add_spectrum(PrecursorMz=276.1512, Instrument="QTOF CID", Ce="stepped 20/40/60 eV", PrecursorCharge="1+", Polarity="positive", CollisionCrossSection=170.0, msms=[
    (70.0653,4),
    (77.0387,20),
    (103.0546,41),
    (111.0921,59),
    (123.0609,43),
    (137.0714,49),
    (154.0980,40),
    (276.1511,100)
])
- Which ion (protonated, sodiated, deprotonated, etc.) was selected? [M+H]+
- What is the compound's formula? C15H18FN3O
- What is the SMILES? C(C)(NC(=O)c1c(C)nn(C)c1C)c1cccc(F)c1
- Best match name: N-[1-(3-fluorophenyl)ethyl]-1,3,5-trimethyl-1H-pyrazole-4-carboxamide
